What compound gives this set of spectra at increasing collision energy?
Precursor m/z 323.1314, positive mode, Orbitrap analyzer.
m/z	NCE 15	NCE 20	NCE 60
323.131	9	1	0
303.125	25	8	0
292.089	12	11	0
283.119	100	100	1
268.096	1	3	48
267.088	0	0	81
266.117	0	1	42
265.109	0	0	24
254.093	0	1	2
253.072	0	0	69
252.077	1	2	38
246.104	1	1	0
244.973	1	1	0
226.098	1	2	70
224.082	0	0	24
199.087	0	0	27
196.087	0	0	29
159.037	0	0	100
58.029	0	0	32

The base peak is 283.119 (C15H15N4O2+) when the collision energy is low and 159.037 (C6H5F2N2O+) when it is high.
{"adduct": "[M+H]+", "formula": "C15H16F2N4O2", "smiles": "CNC(=O)c1ccc(C)c(NC(=O)c2cn(C)nc2C(F)F)c1"}
